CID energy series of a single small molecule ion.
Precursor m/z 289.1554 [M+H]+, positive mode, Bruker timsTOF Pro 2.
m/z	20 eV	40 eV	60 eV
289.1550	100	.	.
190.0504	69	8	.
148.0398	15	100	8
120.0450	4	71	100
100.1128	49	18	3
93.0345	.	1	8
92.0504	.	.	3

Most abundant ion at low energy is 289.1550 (C16H21N2O3+); at high energy it is 120.0450 (C7H6NO+).
Fragments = 190.0504 C10H8NO3+, 148.0398 C8H6NO2+, 120.0450 C7H6NO+, 100.1128 C6H14N+
Formula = C16H20N2O3
Smiles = O=C1Nc2ccccc2OC1CC(=O)N1CCCCCC1
Name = 2-[2-(azepan-1-yl)-2-oxoethyl]-3,4-dihydro-2H-1,4-benzoxazin-3-one
